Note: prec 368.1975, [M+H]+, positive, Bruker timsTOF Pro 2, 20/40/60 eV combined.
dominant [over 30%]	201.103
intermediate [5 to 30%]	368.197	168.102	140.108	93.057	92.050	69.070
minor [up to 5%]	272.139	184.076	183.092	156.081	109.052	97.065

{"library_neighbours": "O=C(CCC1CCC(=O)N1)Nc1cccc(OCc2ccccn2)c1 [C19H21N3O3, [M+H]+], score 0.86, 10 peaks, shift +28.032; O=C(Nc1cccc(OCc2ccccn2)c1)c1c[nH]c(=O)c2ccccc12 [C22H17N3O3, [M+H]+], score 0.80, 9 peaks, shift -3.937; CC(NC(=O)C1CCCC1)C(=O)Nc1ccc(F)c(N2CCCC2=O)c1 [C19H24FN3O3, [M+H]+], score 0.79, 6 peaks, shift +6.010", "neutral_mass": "367.1896", "formula": "C21H25N3O3", "precursor_ion": "C21H26N3O3+", "fragments": "201.103 C12H13N2O+, 168.102 C9H14NO2+, 93.057 C6H7N+", "name": "2-(cyclopentylformamido)-N-{3-[(pyridin-2-yl)methoxy]phenyl}propanamide", "smiles": "CC(NC(=O)C1CCCC1)C(=O)Nc1cccc(OCc2ccccn2)c1"}
